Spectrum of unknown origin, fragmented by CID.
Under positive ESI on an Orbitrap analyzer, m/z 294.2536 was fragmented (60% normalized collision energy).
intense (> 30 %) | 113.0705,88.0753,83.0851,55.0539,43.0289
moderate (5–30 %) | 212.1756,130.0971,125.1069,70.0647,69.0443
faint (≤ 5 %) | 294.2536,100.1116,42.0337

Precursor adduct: [M+H]+
Based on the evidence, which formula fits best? C17H31N3O
Tentative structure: C1CCCCC1N=C(NC1CCCCC1)N1CCOCC1
